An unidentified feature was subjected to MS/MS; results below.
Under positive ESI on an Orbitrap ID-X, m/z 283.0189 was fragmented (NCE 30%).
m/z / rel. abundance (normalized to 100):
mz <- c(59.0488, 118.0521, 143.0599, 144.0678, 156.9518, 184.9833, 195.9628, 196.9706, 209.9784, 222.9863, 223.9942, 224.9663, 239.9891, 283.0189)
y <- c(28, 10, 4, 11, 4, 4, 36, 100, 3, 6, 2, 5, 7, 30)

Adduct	[M+H]+
Formula	C10H11BrN4O
Smiles	C(Cn1cc(-c2cncc(Br)c2)nn1)OC
